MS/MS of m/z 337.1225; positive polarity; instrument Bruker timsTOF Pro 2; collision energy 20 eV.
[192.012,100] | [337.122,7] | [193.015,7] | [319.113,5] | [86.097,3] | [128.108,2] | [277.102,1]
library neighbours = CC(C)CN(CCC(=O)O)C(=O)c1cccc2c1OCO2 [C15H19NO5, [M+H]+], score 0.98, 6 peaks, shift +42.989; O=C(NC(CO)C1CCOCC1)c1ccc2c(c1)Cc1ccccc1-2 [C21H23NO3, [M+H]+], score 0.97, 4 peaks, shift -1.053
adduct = [M+H]+
formula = C16H20N2O4S
fragments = 319.113 C16H19N2O3S+, 192.012 C9H6NO2S+
groups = carboxylic acid, amide, lactam, thioether, benzene ring
smiles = CC(C)CN(CCC(=O)O)C(=O)c1ccc2c(c1)NC(=O)CS2
